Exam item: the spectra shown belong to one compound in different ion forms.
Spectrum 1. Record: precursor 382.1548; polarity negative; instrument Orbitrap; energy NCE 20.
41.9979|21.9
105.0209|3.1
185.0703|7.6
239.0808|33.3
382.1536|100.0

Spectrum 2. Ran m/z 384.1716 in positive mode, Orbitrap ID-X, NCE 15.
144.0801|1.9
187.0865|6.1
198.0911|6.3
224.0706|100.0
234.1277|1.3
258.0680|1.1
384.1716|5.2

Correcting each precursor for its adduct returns 383.1621 from 382.1548 as [M-H]-; 383.1643 from 384.1716 as [M+H]+.
- Which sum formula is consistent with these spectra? C24H21N3O2
- Assign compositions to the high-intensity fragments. from the [M+H]+ precursor, 224.0706 C14H10NO2+; 198.0911 C13H12NO+; 187.0865 C11H11N2O+
- What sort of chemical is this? Indoles and derivatives / Indoles
- Proposed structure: O=C(NCCc1c[nH]c2ccccc12)c1cc2occc2n1Cc1ccccc1
